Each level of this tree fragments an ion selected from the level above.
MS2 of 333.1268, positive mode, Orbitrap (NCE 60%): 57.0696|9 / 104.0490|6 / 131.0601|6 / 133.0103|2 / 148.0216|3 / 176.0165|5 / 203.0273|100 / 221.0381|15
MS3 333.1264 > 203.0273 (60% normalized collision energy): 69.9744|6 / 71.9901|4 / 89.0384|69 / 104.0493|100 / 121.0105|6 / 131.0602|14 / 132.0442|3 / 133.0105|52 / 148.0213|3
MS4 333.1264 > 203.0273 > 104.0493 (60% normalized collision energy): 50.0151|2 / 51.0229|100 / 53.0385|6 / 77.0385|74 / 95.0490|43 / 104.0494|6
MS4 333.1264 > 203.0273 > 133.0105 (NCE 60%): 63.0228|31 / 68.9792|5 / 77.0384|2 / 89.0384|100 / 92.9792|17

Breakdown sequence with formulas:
C17H21N2O3S+ -(C7H14O2)-> C10H7N2OS+
In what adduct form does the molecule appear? [M+H]+
Which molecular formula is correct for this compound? C17H20N2O3S
Annotated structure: CCCCC(=O)Nc1nc(-c2ccccc2)c(C(=O)OCC)s1
